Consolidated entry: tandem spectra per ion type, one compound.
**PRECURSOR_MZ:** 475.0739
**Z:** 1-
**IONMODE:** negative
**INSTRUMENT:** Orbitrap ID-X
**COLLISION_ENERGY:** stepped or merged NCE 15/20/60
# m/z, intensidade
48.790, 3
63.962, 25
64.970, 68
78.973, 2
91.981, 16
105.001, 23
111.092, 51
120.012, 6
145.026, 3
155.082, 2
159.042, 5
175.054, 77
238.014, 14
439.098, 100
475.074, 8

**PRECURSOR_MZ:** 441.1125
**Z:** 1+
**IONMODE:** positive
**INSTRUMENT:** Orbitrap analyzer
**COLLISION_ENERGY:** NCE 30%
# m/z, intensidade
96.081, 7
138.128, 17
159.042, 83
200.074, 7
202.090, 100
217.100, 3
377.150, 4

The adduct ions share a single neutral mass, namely 440.1045 from 475.0739 as [M+Cl]-, 440.1052 from 441.1125 as [M+H]+.
Formula	C17H23F3N2O4S2
Fragments	from the [M+Cl]- precursor, 439.098 C17H22F3N2O4S2-, 111.092 C6H11N2-, 105.001 C3H5O2S-, 64.970 HO2S-, 63.962 O2S-
Smiles	O=S(=O)(Cc1ccc(C(F)(F)F)cc1)NCC1CCN(S(=O)(=O)C2CC2)CC1
